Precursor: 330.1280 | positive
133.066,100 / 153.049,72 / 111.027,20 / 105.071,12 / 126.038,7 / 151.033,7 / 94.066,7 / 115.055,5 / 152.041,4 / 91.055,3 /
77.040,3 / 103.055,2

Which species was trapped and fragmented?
[M+H]+
Candidate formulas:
C12H14F3N7O (-1.4 ppm), C15H24NO3PS (-2.2 ppm), C17H19N3O2S (+2.8 ppm), C14H23ClF3NS (+4.7 ppm); 53 CHNOPSFCl formulas within 10 ppm
Which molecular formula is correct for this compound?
C17H19N3O2S
Major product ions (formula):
153.049 C7H9N2S+, 151.033 C7H7N2S+, 133.066 C9H9O+, 126.038 C6H8NS+, 105.071 C8H9+
Proposed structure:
Nc1nc2c(s1)CC(NC(=O)C1OCCc3ccccc31)CC2
Record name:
N-[(6S)-2-amino-4,5,6,7-tetrahydro-1,3-benzothiazol-6-yl]-3,4-dihydro-1H-2-benzopyran-1-carboxamide
Instrument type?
Bruker timsTOF Pro 2
Collision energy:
40 eV
CCS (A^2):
182.2
